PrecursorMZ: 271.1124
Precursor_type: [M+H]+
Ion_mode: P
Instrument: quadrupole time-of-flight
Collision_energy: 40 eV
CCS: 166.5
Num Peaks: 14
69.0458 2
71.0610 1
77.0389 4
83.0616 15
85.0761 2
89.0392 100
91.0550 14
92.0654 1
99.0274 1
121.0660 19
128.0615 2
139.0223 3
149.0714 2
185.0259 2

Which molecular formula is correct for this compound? C12H18N2O3S. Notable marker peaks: 91.0550 = benzyl/tropylium, 77.0389 = phenyl. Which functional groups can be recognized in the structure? methoxy, primary amine, sulfonamide, benzene ring, pyrrolidine. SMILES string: COCc1cccc(S(=O)(=O)N2CCC(N)C2)c1.
